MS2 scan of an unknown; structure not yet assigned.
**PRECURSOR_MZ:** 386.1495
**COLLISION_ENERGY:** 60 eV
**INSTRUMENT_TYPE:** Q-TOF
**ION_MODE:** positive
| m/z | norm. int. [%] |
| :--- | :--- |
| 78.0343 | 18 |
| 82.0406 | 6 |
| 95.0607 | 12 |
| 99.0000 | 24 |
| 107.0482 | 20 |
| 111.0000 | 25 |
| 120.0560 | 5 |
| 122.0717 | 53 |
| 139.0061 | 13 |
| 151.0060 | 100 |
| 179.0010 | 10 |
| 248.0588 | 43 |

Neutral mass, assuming [M+H]+: 386.1495 - 1.0073 = 385.1422 Da.
Candidates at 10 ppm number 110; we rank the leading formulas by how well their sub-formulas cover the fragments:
C13H17F2N9O3 0.0 ppm, 100%
C11H19F4N9S +0.5 ppm, 100%
C15H23N5O5S +0.6 ppm, 100%
C18H20ClN7O +1.1 ppm, 100%
C17H20N7O2P +1.6 ppm, 100%
Fragments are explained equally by C18H20ClN7O and C13H17F2N9O3; identified formula C18H20ClN7O (+1.1 ppm, RDBE 12).
Fragment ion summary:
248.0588 C12H11ClN3O+, loss of C6H10N4
122.0717 C6H8N3+, loss of C12H13ClN4O
120.0560 C6H6N3+, loss of C12H15ClN4O
111.0000 C6H4Cl+, loss of C12H17N7O
95.0607 C5H7N2+, loss of C13H14ClN5O
82.0406 C3H4N3+, loss of C15H17ClN4O
78.0343 C5H4N+, loss of C13H17ClN6O
Possible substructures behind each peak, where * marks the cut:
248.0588 *C(=O)c1nc(CCC)n(-c2ccccc2Cl)n1
122.0717 *C1(c2nnc[nH]2)CCC1
120.0560 *C1(c2nnc[nH]2)CCC1
111.0000 *c1ccccc1Cl
ID: CCCc1nc(C(=O)NC2(c3nnc[nH]3)CCC2)nn1-c1ccccc1Cl  FORMULA: C18H20ClN7O
